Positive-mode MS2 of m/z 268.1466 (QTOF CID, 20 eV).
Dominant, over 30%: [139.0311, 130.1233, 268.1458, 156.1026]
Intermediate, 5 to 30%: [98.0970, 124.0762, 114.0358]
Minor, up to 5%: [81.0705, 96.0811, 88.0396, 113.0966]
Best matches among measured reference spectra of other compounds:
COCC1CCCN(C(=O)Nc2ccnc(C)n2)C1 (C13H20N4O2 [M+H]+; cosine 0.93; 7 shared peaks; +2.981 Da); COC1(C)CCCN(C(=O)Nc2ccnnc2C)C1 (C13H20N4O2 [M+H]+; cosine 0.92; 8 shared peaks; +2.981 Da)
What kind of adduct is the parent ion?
[M+H]+
Neutral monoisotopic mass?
267.1383
Formulas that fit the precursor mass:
C13H18FN3O2 (+3.8 ppm), C13H21N3OS (-4.5 ppm), C16H17N3O (+8.1 ppm); 11 CHNOPSFCl formulas within 10 ppm
Top-ranked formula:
C13H18FN3O2
Can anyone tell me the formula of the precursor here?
C13H19FN3O2+
Annotate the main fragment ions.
156.1026 C8H14NO2+, 139.0311 C6H4FN2O+, 130.1233 C7H16NO+, 124.0762 C7H10NO+, 98.0970 C6H12N+
Structure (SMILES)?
COCC1CCN(C(=O)Nc2ccncc2F)CC1
